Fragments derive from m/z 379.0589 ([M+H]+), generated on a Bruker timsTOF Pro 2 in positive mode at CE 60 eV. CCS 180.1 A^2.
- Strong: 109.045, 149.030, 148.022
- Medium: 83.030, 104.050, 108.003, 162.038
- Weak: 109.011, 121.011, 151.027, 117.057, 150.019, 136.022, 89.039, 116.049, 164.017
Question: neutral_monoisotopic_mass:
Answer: 378.0508
Question: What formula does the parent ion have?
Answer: C17H16FN2O3S2+
Question: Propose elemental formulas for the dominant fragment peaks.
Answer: 149.030 C8H7NS+; 148.022 C8H6NS+; 109.045 C7H6F+
Question: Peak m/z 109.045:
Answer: C7H6F+
Question: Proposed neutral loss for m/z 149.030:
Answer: C9H9FNO3S
Question: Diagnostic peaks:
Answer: 109.045 = fluorobenzyl
Question: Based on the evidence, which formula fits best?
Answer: C17H15FN2O3S2
Question: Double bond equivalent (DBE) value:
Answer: 11
Question: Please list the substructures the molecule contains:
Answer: amide; benzene ring; thiazole; aryl fluoride
Question: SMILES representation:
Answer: O=C(CS(=O)(=O)Cc1nc2ccccc2s1)NCc1ccc(F)cc1
